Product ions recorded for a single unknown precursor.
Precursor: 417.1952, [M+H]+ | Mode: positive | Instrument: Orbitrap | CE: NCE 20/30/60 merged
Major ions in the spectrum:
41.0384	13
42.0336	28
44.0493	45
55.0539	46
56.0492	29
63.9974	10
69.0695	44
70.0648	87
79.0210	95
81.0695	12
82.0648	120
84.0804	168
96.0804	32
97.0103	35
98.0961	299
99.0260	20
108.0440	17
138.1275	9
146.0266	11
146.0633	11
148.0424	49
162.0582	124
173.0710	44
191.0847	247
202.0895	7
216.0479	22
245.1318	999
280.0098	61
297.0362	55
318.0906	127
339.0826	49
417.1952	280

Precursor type [M+H]+; M(neutral) = 417.1952 - 1.0073 = 416.1879 Da.
For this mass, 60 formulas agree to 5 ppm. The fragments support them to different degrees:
C21H28N4O3S -0.7 ppm, 94%
C15H29N8O2PS +1.8 ppm, 94%
C14H25FN10O2S +3.0 ppm, 94%
Tie-break: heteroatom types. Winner C21H28N4O3S (-0.7 ppm, RDBE 10); runner-up C15H29N8O2PS needs more element kinds.
Assigned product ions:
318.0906 C15H16N3O3S+, loss of C6H13N
245.1318 C11H21N2O2S+, loss of C10H8N2O
191.0847 C7H15N2O2S+, loss of C14H14N2O
162.0582 C6H12NO2S+, loss of C15H17N3O
98.0961 C6H12N+, loss of C15H17N3O3S
84.0804 C5H10N+, loss of C16H19N3O3S
82.0648 C5H8N+, loss of C16H21N3O3S
Correct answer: O=S(=O)(N1CCCCCC1)N1CCC(COc2ccc(-c3ccccc3)nn2)C1 with formula C21H28N4O3S
